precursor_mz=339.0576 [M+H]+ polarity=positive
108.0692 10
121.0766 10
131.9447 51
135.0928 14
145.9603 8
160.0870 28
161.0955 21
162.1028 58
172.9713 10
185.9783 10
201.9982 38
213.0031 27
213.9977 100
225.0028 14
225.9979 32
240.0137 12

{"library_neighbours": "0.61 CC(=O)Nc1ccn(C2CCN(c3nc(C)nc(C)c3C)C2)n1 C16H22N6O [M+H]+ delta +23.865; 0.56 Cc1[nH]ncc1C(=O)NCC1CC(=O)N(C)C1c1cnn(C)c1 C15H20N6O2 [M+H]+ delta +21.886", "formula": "C12H15BrN6O", "fragments": "225.9979 C8H9BrN3+, 213.9977 C7H9BrN3+, 201.9982 C6H9BrN3+, 162.1028 C9H12N3+, 160.0870 C9H10N3+", "smiles": "c1c(CO)nnn1C1CN(c2nc(C)nc(C)c2Br)C1", "name": "{1-[1-(5-bromo-2,6-dimethylpyrimidin-4-yl)azetidin-3-yl]-1H-1,2,3-triazol-4-yl}methanol", "instrument": "Bruker timsTOF Pro 2", "collision_energy": "40 eV"}
